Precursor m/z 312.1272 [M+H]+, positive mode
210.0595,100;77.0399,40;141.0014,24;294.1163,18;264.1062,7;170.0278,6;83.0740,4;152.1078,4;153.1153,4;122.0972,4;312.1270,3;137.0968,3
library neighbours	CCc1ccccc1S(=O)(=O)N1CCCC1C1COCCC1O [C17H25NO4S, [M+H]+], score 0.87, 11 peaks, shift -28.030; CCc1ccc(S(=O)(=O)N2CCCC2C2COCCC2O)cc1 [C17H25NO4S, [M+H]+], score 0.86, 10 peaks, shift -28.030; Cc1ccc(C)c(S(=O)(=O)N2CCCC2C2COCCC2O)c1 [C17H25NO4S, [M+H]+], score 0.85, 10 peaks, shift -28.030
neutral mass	311.1191
formula	C15H21NO4S
diagnostic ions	77.0399 = phenyl
smiles	O=S(=O)(c1ccccc1)N1CCCC1C1COCCC1O
instrument	Bruker timsTOF Pro 2
collision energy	stepped 20/40/60 eV
ccs	164.0
